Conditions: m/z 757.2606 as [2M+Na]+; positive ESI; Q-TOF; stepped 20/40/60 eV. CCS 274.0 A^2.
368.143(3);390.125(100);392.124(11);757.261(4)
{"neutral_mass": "367.1354", "formula": "C20H21N3O2S"}
